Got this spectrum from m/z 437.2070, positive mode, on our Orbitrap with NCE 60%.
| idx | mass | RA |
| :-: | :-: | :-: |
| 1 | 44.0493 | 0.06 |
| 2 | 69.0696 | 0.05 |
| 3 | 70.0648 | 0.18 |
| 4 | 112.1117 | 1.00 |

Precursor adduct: [M+H]+
What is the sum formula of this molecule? C25H28N2O5
Write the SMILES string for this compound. COc1ccc(-c2c(NC(=O)CN3CCC(C)CC3)oc3ccccc3c2=O)cc1OC
